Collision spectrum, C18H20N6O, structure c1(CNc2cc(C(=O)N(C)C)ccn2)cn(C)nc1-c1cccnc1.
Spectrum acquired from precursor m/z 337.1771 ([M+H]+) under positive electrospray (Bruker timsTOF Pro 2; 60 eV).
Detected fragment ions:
-----
#1 131.0615 <100> [C8H7N2+]
#2 160.0880 <71> [C9H10N3+]
#3 117.0581 <65>
#4 143.0615 <63> [C9H7N2+]
#5 157.0645 <41>
#6 105.0456 <40> [C6H5N2+]
#7 142.0533 <35> [C9H6N2+]
#8 145.0767 <31>
#9 172.0876 <26> [C10H10N3+]
#10 155.0609 <21> [C10H7N2+]
#11 116.0503 <21>
#12 104.0503 <19>
#13 78.0339 <18> [C5H4N+]
#14 178.0985 <16> [C9H12N3O+]
#15 156.0566 <15> [C9H6N3+]
#16 149.0715 <14> [C8H9N2O+]
#17 72.0450 <13> [C3H6NO+]
#18 171.0796 <12>
#19 128.0507 <11>
#20 133.0410 <9> [C7H5N2O+]
-----
CCS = 176.2
